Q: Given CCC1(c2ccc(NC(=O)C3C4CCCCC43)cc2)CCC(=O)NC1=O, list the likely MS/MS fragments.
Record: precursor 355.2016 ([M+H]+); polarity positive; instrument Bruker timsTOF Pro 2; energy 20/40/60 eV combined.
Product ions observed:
67.0547 4 C5H7+
79.0548 5 C6H7+
81.0701 3 C6H9+
94.0658 5 C6H8N+
95.0862 14 C7H11+
123.0813 25 C8H11O+
131.0733 3 C9H9N+
132.0805 3 C9H10N+
146.0973 8 C10H12N+
158.0965 4 C11H12N+
160.1126 7 C11H14N+
172.0760 5 C11H10NO+
186.0908 4 C12H12NO+
188.1074 17 C12H14NO+
216.1384 8 C14H18NO+
282.1856 6 C19H24NO+
310.1801 9 C20H24NO2+
327.2062 3 C20H27N2O2+
355.2022 100 C21H27N2O3+
Collision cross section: 200.3
